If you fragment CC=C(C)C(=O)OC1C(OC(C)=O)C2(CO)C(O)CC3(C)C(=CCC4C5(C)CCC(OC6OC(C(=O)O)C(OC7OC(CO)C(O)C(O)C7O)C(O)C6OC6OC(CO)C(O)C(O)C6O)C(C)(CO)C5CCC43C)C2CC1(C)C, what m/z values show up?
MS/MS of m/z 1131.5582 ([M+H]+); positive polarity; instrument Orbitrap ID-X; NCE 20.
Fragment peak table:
83.0488/0.40
405.3159/0.51
417.3158/0.46
423.3266/0.51
435.3260/1.00
453.3368/0.49
505.3678/0.90
513.3578/0.39
